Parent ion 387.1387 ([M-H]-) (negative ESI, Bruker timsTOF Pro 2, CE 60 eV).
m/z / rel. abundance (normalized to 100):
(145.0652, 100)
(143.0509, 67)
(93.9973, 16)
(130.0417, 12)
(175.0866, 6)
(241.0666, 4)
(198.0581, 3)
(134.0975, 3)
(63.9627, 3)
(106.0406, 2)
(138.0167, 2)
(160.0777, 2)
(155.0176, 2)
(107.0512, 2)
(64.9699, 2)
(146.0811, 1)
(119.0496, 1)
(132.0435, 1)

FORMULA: C20H24N2O4S
SMILES: CNS(=O)(=O)c1cc(C(=O)NC2CCCc3c(O)cccc32)cc(C)c1C
